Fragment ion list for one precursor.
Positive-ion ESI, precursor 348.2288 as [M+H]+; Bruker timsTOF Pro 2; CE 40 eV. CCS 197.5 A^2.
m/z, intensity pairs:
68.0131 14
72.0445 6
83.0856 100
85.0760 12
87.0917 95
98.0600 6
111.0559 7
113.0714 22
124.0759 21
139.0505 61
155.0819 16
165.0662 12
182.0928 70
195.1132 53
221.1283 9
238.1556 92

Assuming [M+H]+, subtracting the adduct gives 348.2288 - 1.0073 = 347.2215 Da for the neutral.
Within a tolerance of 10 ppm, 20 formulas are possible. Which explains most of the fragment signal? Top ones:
C19H29N3O3 +1.8 ppm, 100%
C14H30ClN7O +4.3 ppm, 97%
C13H30N7O2P +4.8 ppm, 98%
Result: C19H29N3O3 (+1.8 ppm, RDBE 7). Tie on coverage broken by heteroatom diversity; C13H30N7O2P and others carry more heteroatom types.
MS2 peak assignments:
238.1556 C12H20N3O2+, loss of C7H10O
195.1132 C10H15N2O2+, loss of C9H15NO
182.0928 C8H12N3O2+, loss of C11H18O
139.0505 C6H7N2O2+, loss of C13H23NO
113.0714 C5H9N2O+, loss of C14H21NO2
87.0917 C4H11N2+, loss of C15H19NO3
83.0856 C6H11+, loss of C13H19N3O3
Cleaved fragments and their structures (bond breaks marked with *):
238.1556 *N1CCN(C(=O)c2cc(C(C)CC)no2)CC1
182.0928 *c1cc(C(=O)N2CCN(*)CC2)on1
139.0505 *C(=O)N1CCN(C(*)=O)CC1
87.0917 *N1CCN(*)CC1
Thus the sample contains 1-{4-[3-(butan-2-yl)-1,2-oxazole-5-carbonyl]piperazin-1-yl}-2-cyclopentylethan-1-one (C19H29N3O3), drawn as CCC(C)c1cc(C(=O)N2CCN(C(=O)CC3CCCC3)CC2)on1.
